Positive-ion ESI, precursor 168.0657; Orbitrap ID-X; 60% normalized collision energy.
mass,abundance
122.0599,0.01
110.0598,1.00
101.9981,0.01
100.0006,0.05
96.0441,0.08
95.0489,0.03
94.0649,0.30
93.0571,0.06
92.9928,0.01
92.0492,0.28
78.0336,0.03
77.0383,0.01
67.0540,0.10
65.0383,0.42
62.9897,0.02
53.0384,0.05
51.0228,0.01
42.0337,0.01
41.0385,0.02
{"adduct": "[M+H]+", "neutral_mass": "167.0582", "precursor_ion": "C8H10NO3+", "formula": "C8H9NO3", "groups": "carboxylic acid; pyridine", "smiles": "Cc1cccn(CC(=O)O)c1=O"}
